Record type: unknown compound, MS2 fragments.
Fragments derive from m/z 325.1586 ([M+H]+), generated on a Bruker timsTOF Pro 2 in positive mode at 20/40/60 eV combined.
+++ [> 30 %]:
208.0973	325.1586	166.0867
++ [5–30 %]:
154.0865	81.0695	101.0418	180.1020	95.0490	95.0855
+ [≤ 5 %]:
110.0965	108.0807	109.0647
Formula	C16H24N2O3S
Name	3-(1,3-dioxo-octahydro-1H-isoindol-2-yl)-N-(thian-4-yl)propanamide
Smiles	O=C(CCN1C(=O)C2CCCCC2C1=O)NC1CCSCC1
